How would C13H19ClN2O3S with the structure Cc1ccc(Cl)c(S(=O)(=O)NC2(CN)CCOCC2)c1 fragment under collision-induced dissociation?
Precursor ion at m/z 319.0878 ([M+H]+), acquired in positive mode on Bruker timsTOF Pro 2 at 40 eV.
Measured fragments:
| m/z | rel. int. |
|---|---|
| 67.055 | 17 |
| 69.070 | 6 |
| 77.039 | 5 |
| 79.055 | 18 |
| 84.081 | 6 |
| 96.081 | 9 |
| 97.065 | 100 |
| 114.092 | 24 |
